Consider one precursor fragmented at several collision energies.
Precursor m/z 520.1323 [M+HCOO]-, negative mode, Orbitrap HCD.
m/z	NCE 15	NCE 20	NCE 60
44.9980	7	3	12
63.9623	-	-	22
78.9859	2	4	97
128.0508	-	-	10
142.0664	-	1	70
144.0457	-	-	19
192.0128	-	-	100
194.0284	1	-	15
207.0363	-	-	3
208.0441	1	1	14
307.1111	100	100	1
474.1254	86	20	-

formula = C23H26ClN3O4S
smiles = CCN(CC)C(=O)Cn1cc(S(=O)(=O)CC(=O)NCc2ccccc2Cl)c2ccccc21
